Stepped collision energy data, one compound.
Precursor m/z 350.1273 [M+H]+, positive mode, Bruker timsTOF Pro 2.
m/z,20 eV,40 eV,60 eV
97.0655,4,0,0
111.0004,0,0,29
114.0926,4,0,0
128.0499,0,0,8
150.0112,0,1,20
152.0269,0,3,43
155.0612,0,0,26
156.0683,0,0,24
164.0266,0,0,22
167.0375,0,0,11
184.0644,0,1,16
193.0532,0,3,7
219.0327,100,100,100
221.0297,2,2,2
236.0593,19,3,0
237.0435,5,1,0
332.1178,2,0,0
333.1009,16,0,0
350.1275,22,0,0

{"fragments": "333.1009 C17H18ClN2O3+; 236.0593 C11H11ClN3O+; 219.0327 C11H8ClN2O+; 156.0683 C10H8N2+; 155.0612 C10H7N2+; 111.0004 C6H4Cl+", "formula": "C17H20ClN3O3", "smiles": "Cc1c(C(=O)NC2(CO)CCOCC2)cnn1-c1cccc(Cl)c1"}
